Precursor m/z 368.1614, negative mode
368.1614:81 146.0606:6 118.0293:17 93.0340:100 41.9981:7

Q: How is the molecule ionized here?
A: [M-H]-
Q: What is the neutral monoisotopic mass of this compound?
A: 369.1689
Q: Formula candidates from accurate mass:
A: C20H23N3O4 (-0.5 ppm), C11H25FN7O4P (-0.8 ppm), C17H27ClF3NO2 (+1.2 ppm), C13H29ClN5O3P (-2.6 ppm), C20H26ClF2NO (+4.3 ppm); 34 CHNOPSFCl formulas within 5 ppm
Q: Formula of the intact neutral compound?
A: C20H23N3O4
Q: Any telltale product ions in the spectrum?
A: 41.9981 = cyanate
Q: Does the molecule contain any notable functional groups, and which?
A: imide; nitrile; urea; benzene ring
Q: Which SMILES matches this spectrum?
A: c1ccc2c(c1)C1(CCO2)NC(=O)N(CCCC2(C#N)CCOCC2)C1=O
Q: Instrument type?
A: Orbitrap ID-X
Q: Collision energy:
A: merged NCE 20/45/60
